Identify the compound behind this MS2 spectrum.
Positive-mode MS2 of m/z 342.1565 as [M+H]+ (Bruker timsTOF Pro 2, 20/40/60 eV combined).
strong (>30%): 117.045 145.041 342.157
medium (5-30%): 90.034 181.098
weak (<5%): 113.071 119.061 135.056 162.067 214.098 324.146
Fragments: 181.098 C9H13N2O2+, 145.041 C8H5N2O+, 117.045 C7H5N2+
Formula: C17H19N5O3
Smiles: CCn1cc(OC2COCC2NC(=O)c2cccc3[nH]ncc23)cn1
